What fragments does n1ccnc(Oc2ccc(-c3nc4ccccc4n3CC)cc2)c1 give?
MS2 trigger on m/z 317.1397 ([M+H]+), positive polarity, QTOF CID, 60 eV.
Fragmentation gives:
moderate (5 to 30%): 65.039; 142.053; 182.084; 192.068; 205.077
major (over 30%): 92.050; 193.076; 194.084; 206.084; 207.091; 219.082; 220.088; 233.095; 234.102; 261.114; 273.113
CCS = 179.0
